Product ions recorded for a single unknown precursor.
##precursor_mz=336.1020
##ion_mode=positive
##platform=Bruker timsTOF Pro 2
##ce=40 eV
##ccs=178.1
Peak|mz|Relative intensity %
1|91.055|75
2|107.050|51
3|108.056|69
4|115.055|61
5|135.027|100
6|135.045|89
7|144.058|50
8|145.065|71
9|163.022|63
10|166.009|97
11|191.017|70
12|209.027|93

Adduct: [M+H]+
Formula: C15H17N3O4S
Smiles: CC(C)c1ccc(C(=O)O)cc1S(=O)(=O)NCc1cccnn1
